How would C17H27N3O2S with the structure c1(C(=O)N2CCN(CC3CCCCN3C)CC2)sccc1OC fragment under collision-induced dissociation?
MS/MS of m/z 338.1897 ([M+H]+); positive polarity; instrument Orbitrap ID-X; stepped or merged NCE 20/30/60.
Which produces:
strong (>30%): 112.112
medium (5-30%): 58.065 141.001 338.189
weak (<5%): 70.065 84.081
